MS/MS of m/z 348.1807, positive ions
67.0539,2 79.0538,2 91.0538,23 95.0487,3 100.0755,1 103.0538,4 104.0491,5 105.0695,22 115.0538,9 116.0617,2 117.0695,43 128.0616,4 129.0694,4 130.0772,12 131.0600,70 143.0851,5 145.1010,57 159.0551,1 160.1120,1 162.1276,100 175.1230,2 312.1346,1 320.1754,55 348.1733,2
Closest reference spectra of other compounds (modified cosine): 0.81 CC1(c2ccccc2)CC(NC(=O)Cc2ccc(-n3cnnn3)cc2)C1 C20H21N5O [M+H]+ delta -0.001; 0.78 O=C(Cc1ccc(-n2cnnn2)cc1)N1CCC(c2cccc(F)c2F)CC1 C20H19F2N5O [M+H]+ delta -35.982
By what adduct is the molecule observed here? [M+H]+
Theoretical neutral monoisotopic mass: 347.1746
Provide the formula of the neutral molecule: C20H21N5O
Q: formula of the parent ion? C20H22N5O+
SMILES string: CCC1c2ccccc2CCN1C(=O)Cc1ccc(-n2cnnn2)cc1
Instrument: Orbitrap ID-X
Collision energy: stepped or merged NCE 15/20/60
